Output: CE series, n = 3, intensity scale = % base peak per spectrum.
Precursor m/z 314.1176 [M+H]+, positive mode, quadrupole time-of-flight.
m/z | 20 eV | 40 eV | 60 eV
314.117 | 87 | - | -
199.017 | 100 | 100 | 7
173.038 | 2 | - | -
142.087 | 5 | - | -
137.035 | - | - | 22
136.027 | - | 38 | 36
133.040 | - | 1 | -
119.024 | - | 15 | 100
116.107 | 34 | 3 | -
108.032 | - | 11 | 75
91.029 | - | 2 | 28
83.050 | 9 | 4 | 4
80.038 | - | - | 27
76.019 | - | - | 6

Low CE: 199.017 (C7H7N2O3S+) most intense. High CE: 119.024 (C6H3N2O+) most intense.
Assign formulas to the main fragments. 199.017 C7H7N2O3S+; 119.024 C6H3N2O+; 116.107 C6H14NO+; 108.032 C5H4N2O+; 91.029 C5H3N2+; 80.038 C4H4N2+. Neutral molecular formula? C13H19N3O4S. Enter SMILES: CN(CC1CCOC1)C(=O)Nc1ccc(S(C)(=O)=O)nc1.
